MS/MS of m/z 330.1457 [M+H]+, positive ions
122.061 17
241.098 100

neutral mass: 329.1376
candidate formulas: C10H16F5N7 (-0.9 ppm), C17H19N3O4 (+2.6 ppm), C17H19F4NO (-5.6 ppm); 47 CHNOPSFCl formulas within 10 ppm
formula: C17H19N3O4
fragments: 241.098 C14H13N2O2+, 122.061 C7H8NO+
groups: carboxylic acid, amide, benzene ring
smiles: Cc1ccc(C(=O)Nc2ccc(C(=O)NCCC(=O)O)cc2)n1C
instrument: Bruker timsTOF Pro 2
collision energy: 20 eV
ccs: 188.3
